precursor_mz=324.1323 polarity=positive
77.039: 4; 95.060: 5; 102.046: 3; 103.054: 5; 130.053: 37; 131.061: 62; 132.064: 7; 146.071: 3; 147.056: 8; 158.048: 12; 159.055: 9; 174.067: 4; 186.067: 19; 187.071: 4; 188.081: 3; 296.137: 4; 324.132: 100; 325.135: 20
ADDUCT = [M+H]+
FORMULA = C16H16F3N3O
PRECURSOR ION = C16H17F3N3O+
SMILES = O=C(NCC1(C(F)(F)F)CCCC1)c1cnnc2ccccc12
INSTRUMENT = Bruker timsTOF Pro 2
COLLISION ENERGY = 40 eV
CCS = 172.9
